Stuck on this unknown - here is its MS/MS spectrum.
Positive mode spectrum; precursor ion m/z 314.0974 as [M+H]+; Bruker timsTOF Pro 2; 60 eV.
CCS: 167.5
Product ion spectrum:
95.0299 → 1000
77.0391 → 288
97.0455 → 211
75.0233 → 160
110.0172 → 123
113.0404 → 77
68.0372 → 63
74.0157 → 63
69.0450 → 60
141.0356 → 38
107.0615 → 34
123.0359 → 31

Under [M+H]+, neutral M equals 314.0974 - 1.0073 = 313.0901 Da.
Elemental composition C13H16FN3O3S (+1.5 ppm, RDBE 7), picked from 51 formulas within 10 ppm.
Diagnostic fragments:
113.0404 C6H6FO+, loss of C7H11N3O2S
97.0455 C6H6F+, loss of C7H11N3O3S
95.0299 C6H4F+, loss of C7H13N3O3S
77.0391 C6H5+, loss of C7H12FN3O3S; phenyl
75.0233 C6H3+, loss of C7H14FN3O3S
69.0450 C3H5N2+, loss of C10H12FNO3S
68.0372 C3H4N2+, loss of C10H13FNO3S
Which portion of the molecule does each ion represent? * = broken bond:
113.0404 *Oc1ccc(F)cc1*
97.0455 *c1ccc(F)cc1*
95.0299 *c1ccc(F)cc1*
69.0450 *n1ccnc1
All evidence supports C13H16FN3O3S with the connectivity c1(F)ccc(OC)c(S(=O)(=O)NCCCn2ccnc2)c1.
